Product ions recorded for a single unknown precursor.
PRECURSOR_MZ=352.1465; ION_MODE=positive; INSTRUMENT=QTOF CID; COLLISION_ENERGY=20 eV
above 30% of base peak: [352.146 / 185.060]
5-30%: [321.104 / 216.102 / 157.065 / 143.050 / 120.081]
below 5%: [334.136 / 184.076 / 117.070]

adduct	[M+H]+
neutral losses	CH5N (methylamine) to 321.104
formula	C20H18FN3O2
smiles	N1(C)C(=O)CCC(c2nc(-c3ccc(F)cc3)no2)C1c1ccccc1
name	5-[3-(4-fluorophenyl)-1,2,4-oxadiazol-5-yl]-1-methyl-6-phenylpiperidin-2-one
